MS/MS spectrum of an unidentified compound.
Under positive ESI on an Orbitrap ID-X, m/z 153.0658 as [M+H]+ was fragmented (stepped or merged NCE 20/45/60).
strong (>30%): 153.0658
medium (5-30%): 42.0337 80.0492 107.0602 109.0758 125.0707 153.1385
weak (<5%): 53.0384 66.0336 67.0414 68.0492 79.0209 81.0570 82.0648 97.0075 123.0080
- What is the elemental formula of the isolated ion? C7H9N2O2+
- What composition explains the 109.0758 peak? C6H9N2+
- Loss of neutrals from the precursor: CO (carbon monoxide) to 125.0707, CO2 (carbon dioxide) to 109.0758, CH2O2 (formic acid (or H2O + CO)) to 107.0602
- Empirical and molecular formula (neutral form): C7H8N2O2
- Suggested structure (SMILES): Cc1cc(C(=O)O)c(C)nn1
- Library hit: 3,6-dimethylpyridazine-4-carboxylic acid
